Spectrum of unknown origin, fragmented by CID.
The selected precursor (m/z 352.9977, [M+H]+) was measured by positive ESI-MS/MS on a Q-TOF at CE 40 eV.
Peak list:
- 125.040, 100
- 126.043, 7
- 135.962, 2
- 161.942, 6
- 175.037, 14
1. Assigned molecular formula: C12H8ClF3N2O3S
2. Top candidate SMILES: O=C(NCc1ccc(OC(F)F)c(F)c1)c1snc(O)c1Cl
